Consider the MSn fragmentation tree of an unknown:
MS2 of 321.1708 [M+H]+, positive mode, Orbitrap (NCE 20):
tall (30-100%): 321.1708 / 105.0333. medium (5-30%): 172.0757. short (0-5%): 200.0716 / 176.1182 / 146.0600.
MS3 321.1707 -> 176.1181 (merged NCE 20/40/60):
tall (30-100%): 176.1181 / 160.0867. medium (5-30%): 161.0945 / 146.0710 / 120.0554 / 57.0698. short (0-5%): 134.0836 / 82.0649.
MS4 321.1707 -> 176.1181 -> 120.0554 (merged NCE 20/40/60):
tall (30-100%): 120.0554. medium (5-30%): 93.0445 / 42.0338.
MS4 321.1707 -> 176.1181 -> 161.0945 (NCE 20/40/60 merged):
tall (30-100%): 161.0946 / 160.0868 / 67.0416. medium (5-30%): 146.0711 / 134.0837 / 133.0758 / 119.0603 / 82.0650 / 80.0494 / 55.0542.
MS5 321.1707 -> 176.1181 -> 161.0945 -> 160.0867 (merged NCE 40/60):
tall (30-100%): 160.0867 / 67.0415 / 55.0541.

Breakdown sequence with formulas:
C19H21N4O+ -(C9H7NO)-> C10H14N3+ -(C4H8)-> C6H6N3+
C19H21N4O+ -(C9H7NO)-> C10H14N3+ -(CH3)-> C9H11N3+ -(H)-> C9H10N3+
1. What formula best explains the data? C19H20N4O
2. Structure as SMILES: CC(C)(C)c1cn2nc(C(=O)N3Cc4ccccc4C3)ccc2n1
